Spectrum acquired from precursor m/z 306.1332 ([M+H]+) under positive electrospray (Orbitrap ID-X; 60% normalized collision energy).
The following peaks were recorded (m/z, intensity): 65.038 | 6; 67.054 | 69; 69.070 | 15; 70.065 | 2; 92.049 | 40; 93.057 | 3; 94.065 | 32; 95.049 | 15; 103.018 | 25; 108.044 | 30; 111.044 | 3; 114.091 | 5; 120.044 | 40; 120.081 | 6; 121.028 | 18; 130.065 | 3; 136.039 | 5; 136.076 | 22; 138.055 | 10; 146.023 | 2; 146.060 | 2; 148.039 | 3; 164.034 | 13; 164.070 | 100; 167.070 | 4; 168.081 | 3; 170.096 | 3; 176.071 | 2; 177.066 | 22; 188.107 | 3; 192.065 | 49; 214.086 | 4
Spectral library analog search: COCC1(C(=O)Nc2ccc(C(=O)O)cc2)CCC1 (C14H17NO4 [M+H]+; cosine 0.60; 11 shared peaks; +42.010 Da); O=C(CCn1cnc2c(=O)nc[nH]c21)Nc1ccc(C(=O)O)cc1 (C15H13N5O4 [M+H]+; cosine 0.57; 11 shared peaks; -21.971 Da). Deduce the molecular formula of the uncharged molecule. C16H19NO5. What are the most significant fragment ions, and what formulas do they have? 192.065 C10H10NO3+; 164.070 C9H10NO2+; 120.044 C7H6NO+; 108.044 C6H6NO+; 103.018 C7H3O+; 94.065 C6H8N+; 92.049 C6H6N+; 67.054 C5H7+. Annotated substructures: carboxylic acid; ester; amide; benzene ring. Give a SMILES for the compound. N(C(=O)C1CCC(C(=O)O)C1)c1ccc(C(=O)OCC)cc1.
